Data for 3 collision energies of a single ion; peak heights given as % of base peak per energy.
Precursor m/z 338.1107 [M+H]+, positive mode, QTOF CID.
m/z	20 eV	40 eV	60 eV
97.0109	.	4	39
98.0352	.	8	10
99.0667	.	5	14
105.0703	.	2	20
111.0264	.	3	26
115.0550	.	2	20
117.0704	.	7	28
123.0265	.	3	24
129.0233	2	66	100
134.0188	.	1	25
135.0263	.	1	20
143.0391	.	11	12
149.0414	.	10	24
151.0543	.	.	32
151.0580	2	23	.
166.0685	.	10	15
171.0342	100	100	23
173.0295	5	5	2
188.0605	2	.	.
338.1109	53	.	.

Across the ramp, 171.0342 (C5H7N4OS+) is the base peak at the low end and 129.0233 (C3H5N4S+) at the high end.
Fragmentation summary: 171.0342 C5H7N4OS+, 166.0685 C9H12NS+, 151.0580 C9H11S+, 149.0414 C9H9S+, 143.0391 C4H7N4S+, 135.0263 C8H7S+, 134.0188 C8H6S+, 129.0233 C3H5N4S+
Best-fit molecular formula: C14H19N5OS2
In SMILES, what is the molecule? CCC1c2ccsc2CCN1C(=O)CSc1nnc(N)n1C
